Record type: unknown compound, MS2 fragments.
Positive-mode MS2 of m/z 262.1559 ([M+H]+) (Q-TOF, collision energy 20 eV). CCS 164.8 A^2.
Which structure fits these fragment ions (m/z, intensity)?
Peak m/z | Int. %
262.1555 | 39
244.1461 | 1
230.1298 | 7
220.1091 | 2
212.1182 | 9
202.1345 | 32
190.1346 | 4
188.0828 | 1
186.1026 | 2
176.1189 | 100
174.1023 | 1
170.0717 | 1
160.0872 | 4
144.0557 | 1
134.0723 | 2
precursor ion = C14H20N3O2+
formula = C14H19N3O2
rdbe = 7
groups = amide, methoxy, aniline nitrogen, nitrile, benzene ring
smiles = CCCNc1ccc(C#N)cc1NC(=O)C(C)OC
